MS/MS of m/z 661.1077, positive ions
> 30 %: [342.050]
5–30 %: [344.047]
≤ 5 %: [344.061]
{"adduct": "[2M+Na]+", "formula": "C12H12F3N3O2S", "instrument": "Bruker timsTOF Pro 2", "collision_energy": "20/40/60 eV combined", "ccs": "238.4"}
